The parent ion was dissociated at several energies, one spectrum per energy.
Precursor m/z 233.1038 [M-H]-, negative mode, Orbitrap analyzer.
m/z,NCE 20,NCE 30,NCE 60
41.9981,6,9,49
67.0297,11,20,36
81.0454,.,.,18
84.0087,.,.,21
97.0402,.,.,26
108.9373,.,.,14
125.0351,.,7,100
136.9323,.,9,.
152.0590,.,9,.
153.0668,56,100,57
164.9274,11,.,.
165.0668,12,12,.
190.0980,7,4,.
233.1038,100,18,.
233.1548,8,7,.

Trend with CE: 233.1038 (C11H13N4O2-) dominant early, 125.0351 (C5H5N2O2-) dominant late.
fragments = 165.0668 C8H9N2O2-; 153.0668 C7H9N2O2-; 125.0351 C5H5N2O2-; 97.0402 C4H5N2O-; 84.0087 C3H2NO2-; 81.0454 C4H5N2-; 67.0297 C3H3N2-; 41.9981 CNO-
formula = C11H14N4O2
name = Cyclo(his-pro)
smiles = N12CCCC1C(=O)NC(Cc1cnc[nH]1)C2=O
